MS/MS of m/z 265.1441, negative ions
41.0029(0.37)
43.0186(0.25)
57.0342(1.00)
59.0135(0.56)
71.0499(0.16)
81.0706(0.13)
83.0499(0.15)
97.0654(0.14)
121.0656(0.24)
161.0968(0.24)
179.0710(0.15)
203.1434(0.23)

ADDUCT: [M-H]-
FORMULA: C15H22O4
FRAGMENTS: 121.0656 C8H9O-; 59.0135 C2H3O2-; 57.0342 C3H5O-; 43.0186 C2H3O-; 41.0029 C2HO-
CLASS: Alcohols and polyols
NP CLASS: Terpenoids / Sesquiterpenoids
NAME: Cyperanic acid
SMILES: C=C(C(=O)O)C1CCC2(C)CCC(O)C2(C(C)=O)C1
MAIN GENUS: Dittrichia
INSTRUMENT: Orbitrap ID-X
COLLISION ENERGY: 60% (normalized)
